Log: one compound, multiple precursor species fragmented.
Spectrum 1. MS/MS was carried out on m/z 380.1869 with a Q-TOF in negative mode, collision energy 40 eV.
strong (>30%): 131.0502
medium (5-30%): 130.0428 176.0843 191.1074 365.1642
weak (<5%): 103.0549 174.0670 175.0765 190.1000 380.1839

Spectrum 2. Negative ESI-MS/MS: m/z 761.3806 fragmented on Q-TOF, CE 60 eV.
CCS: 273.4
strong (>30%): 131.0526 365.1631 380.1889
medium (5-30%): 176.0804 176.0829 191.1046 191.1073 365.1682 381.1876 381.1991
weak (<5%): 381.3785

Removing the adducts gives 381.1942 from 380.1869 as [M-H]-, 381.1939 from 761.3806 as [2M-H]-.
FORMULA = C23H27NO4
FRAGMENTS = from the [M-H]- precursor, 365.1642 C22H23NO4-; 191.1074 C12H15O2-; 176.0843 C11H12O2-; 131.0502 C9H7O-; 130.0428 C9H6O-
SMILES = COc1ccc(C2(C(=O)NC3CCc4c(O)cccc43)CCCC2)cc1OC
NAME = 1-(3,4-dimethoxyphenyl)-N-(4-hydroxy-2,3-dihydro-1H-inden-1-yl)cyclopentane-1-carboxamide
